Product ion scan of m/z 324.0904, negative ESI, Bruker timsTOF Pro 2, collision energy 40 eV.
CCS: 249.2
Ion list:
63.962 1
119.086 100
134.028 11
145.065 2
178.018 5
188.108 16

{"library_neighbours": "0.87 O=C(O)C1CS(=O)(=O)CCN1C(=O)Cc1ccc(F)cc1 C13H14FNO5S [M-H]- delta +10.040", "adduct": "[M-H]-", "neutral_mass": "325.0984", "candidate_formulas": "C10H17ClF5N3O (-1.1 ppm), C15H19NO5S (-2.2 ppm), C13H18F3NO3S (+5.3 ppm), C19H19NS2 (+5.5 ppm), C13H16FN5O2S (-9.8 ppm); 54 CHNOPSFCl formulas within 10 ppm", "formula": "C15H19NO5S", "fragments": "188.108 C12H14NO-; 178.018 C5H8NO4S-; 134.028 C4H8NO2S-; 119.086 C9H11-", "smiles": "CCc1ccccc1CC(=O)N1CCS(=O)(=O)CC1C(=O)O", "name": "4-[2-(2-ethylphenyl)acetyl]-1,1-dioxo-1lambda6-thiomorpholine-3-carboxylic acid"}
